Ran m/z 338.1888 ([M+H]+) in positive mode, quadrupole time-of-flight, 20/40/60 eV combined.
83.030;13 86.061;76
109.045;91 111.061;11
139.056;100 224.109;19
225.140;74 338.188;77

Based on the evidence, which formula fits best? C17H24FN3O3. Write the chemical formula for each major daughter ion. 139.056 C8H8FO+, 109.045 C7H6F+, 86.061 C4H8NO+. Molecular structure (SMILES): COc1ccc(F)cc1CN1CCN(C(=O)C2COCCN2)CC1. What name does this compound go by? 3-{4-[(5-fluoro-2-methoxyphenyl)methyl]piperazine-1-carbonyl}morpholine.
